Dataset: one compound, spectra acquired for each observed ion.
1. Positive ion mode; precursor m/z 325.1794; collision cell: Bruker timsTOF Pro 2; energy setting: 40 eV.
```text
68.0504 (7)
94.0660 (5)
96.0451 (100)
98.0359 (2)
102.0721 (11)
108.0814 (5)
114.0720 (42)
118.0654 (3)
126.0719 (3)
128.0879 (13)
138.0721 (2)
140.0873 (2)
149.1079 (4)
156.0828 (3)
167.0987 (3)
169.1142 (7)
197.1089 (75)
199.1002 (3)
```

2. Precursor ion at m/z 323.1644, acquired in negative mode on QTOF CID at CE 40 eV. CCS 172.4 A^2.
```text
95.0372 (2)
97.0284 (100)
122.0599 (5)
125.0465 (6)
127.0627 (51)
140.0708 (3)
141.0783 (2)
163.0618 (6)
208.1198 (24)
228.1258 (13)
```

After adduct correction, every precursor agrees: 324.1721 from 325.1794 as [M+H]+; 324.1717 from 323.1644 as [M-H]-.
Neutral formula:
C14H21FN6O2
Assign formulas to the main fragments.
from the [M+H]+ precursor, 197.1089 C10H14FN2O+, 169.1142 C9H14FN2+, 128.0879 C7H11FN+, 114.0720 C6H9FN+, 102.0721 C5H9FN+
Candidate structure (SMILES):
Cc1cc(CN2CC(F)CC2CN(C)Cc2nc(=O)[nH][nH]2)on1
